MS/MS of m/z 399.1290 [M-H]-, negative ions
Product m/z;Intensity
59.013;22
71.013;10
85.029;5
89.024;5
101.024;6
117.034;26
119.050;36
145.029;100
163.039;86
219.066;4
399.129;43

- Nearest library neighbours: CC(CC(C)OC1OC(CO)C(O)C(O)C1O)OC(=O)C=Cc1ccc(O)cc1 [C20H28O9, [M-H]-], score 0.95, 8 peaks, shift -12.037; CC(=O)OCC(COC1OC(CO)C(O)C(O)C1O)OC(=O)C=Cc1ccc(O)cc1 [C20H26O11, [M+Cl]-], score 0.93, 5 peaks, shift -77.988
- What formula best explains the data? C18H24O10
- Formula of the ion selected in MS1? C18H23O10-
- Are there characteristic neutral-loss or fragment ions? 163.039 = coumarate, 59.013 = acetate or sugar cross-ring ion
- Resolved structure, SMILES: O=C(C=Cc1ccc(O)cc1)OC(CO)COC1OC(CO)C(O)C(O)C1O
- Annotated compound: Regaloside H
- Instrument: Orbitrap ID-X
- Energy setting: NCE 20/30/60 merged
